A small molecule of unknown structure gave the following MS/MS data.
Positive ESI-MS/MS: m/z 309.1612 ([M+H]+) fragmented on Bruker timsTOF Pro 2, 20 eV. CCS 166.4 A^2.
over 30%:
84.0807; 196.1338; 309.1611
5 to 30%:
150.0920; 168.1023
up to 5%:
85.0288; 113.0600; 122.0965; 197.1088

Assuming [M+H]+, what neutral mass results? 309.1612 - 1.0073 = 308.1539 Da.
How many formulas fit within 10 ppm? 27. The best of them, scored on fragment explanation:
C16H21FN2O3 +1.0 ppm, 100%
C9H21FN8OS -1.2 ppm, 100%
C19H20N2O2 +4.7 ppm, 100%
C9H18F2N8O2 +6.0 ppm, 100%
C12H17FN8O +9.7 ppm, 100%
The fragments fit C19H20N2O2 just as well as C16H21FN2O3, but the true formula is C16H21FN2O3 (+1.0 ppm, RDBE 7).
Annotated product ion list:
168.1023 C9H14NO2+, loss of C7H8FNO
85.0288 C4H5O2+, loss of C12H17FN2O
84.0807 C5H10N+, loss of C11H12FNO3; tetrahydropyridinium (piperidine type)
Annotated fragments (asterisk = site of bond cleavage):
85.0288 *OC1CC1C(*)=O
84.0807 *C1CCCN(*)C1
The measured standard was 2-{[1-(2-ethoxycyclopropanecarbonyl)piperidin-3-yl]oxy}-3-fluoropyridine (C16H21FN2O3), SMILES CCOC1CC1C(=O)N1CCCC(Oc2ncccc2F)C1.
